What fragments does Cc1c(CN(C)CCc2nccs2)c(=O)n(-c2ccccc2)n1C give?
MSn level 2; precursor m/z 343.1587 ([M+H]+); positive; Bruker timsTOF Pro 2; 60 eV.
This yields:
strong (>30%): 201.1034 [C12H13N2O+] 186.0793 [C11H10N2O+] 185.0722 [C11H9N2O+] 143.0743 118.0650 93.0338
medium (5-30%): 199.0866 [C12H11N2O+] 172.0770 [C11H10NO+] 157.0762 [C10H9N2+] 144.0793 117.0578 115.0548 107.0608 [C6H7N2+] 106.0650 91.0547 80.0503
CCS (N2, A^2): 178.5
